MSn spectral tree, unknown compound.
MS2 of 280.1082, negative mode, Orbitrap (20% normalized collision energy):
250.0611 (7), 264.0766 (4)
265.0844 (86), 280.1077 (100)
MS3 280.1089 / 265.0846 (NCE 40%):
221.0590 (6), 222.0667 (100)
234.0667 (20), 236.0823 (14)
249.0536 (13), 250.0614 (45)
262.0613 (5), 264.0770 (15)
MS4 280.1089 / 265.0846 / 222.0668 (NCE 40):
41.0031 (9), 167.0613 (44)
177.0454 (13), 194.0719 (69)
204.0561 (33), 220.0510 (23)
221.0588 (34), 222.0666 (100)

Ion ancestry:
C16H14N3O2-, minus CH3 gives C15H11N3O2-, minus C2H3O gives C13H8N3O-
1. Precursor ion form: [M-H]-
2. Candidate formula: C16H15N3O2
3. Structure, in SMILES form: COc1cc2ncnc(Nc3ccccc3)c2cc1OC
